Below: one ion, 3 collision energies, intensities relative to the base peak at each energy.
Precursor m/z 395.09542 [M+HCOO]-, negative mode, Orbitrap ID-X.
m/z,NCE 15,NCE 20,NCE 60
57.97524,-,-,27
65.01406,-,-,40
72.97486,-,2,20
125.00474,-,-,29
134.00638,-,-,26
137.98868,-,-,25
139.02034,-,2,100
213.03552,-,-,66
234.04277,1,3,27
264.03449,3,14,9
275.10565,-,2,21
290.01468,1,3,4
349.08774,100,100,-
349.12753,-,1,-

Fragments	72.97486 C2HOS-; 57.97524 CNS-
Formula	C16H19ClN4OS
Class	Aryl thioethers
Smiles	C(Sc1cc(NCc2ccc(Cl)cc2)ncn1)C(=O)NCCC
